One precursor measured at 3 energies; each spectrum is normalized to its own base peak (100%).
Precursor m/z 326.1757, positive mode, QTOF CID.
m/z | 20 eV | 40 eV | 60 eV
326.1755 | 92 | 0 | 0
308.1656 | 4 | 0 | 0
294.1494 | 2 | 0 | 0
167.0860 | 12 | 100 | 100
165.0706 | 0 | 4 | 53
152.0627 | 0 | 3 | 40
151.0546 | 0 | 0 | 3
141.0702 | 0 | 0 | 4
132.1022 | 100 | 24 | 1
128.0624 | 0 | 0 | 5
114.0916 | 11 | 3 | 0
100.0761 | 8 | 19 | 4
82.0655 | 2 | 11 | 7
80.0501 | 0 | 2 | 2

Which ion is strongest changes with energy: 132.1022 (C6H14NO2+) at the low end, 167.0860 (C13H11+) at the high end.
Question: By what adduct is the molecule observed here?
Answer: [M+H]+
Question: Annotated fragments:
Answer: 167.0860 C13H11+, 165.0706 C13H9+, 152.0627 C12H8+, 132.1022 C6H14NO2+, 114.0916 C6H12NO+, 100.0761 C5H10NO+, 82.0655 C5H8N+
Question: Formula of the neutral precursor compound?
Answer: C20H23NO3
Question: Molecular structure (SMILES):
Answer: COC1CC(CO)N(C(=O)Cc2ccc(-c3ccccc3)cc2)C1
Question: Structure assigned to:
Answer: 2-{[1,1'-biphenyl]-4-yl}-1-[(2S,4R)-2-(hydroxymethyl)-4-methoxypyrrolidin-1-yl]ethan-1-one
